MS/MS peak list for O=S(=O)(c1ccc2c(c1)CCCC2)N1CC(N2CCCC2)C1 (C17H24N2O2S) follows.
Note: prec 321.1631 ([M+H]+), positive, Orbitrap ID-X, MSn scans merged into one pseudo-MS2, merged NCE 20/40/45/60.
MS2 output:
**weak (≤ 5 %)** 65.039 [C5H5+] / 68.049 [C4H6N+] / 70.065 [C4H8N+] / 77.038 [C6H5+] / 95.049 / 97.088 [C6H11N+] / 115.054 [C9H7+] / 116.062 [C9H8+] / 129.070 [C10H9+]
**medium (5–30 %)** 56.049 [C3H6N+] / 84.081 [C5H10N+] / 91.054 [C7H7+] / 98.096 [C6H12N+] / 107.049 / 131.086 [C10H11+] / 149.096 / 195.047 [C10H11O2S+]
**strong (> 30 %)** 110.096 [C7H12N+] / 159.092 / 321.163 [C17H25N2O2S+]
